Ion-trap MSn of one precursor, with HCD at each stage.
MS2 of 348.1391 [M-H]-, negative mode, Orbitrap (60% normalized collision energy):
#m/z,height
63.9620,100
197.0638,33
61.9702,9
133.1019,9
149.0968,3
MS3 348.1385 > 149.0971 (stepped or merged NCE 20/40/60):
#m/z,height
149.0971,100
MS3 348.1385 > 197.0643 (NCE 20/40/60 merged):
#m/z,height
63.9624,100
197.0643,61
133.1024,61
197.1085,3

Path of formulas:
C17H22N3O3S- -(C7H9N3O)-> C10H13O2S-
So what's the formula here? C17H23N3O3S. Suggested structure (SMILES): Cc1cc(C)c(C)c(S(=O)(=O)Nc2cnn(C3CCOC3)c2)c1C.
